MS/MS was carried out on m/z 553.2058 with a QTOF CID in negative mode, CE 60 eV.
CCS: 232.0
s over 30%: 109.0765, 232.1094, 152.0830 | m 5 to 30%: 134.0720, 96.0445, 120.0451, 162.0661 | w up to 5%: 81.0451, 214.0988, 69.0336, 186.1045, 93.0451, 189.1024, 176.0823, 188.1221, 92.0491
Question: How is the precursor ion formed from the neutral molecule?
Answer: [2M-H]-
Question: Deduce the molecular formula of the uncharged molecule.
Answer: C13H15N3O4
Question: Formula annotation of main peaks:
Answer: 232.1094 C12H14N3O2-, 152.0830 C7H10N3O-, 109.0765 C6H9N2-
Question: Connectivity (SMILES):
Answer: CC(C)c1cc(C(=O)NCc2ccc(C(=O)O)o2)n[nH]1
